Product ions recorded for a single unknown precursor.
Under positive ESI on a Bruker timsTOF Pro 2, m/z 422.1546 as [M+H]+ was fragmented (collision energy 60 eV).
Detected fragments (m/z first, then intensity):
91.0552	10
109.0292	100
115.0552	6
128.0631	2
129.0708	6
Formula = C23H23N3O3S
Name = 2-methyl-N-(4-{2-oxo-2-[2-(2-phenylethenyl)pyrrolidin-1-yl]ethyl}-1,3-thiazol-2-yl)furan-3-carboxamide
Smiles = Cc1occc1C(=O)Nc1nc(CC(=O)N2CCCC2C=Cc2ccccc2)cs1
